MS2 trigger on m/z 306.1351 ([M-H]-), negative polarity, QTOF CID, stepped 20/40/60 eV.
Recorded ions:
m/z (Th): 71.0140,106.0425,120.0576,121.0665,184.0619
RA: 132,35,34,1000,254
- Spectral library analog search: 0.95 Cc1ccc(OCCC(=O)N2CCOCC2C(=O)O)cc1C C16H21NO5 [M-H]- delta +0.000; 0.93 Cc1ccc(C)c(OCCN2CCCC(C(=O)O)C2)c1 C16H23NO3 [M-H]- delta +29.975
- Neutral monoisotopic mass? 307.1420
- Formulas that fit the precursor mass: C16H21NO5 (+1.3 ppm), C11H22ClF4N3 (-4.8 ppm), C17H22FNOS (+5.7 ppm), C20H21NS (+9.5 ppm), C13H25NO5S (-9.7 ppm); 25 CHNOPSFCl formulas within 10 ppm
- Write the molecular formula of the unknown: C16H21NO5
- Give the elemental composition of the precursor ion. C16H20NO5-
- Which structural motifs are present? carboxylic acid, amide, benzene ring, morpholine
- What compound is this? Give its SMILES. Cc1cc(C)cc(OCCC(=O)N2CCOCC2C(=O)O)c1
